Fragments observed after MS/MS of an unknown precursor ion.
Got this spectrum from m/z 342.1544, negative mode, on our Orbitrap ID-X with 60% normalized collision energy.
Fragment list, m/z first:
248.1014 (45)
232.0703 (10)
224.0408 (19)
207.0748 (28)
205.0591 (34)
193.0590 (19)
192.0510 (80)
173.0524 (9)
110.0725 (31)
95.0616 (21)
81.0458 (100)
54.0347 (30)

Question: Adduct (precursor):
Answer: [M-H]-
Question: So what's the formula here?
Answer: C18H19F2N5
Question: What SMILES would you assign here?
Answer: Cc1cn[nH]c1CNC1CCc2nc(-c3ccc(F)cc3F)cn2C1
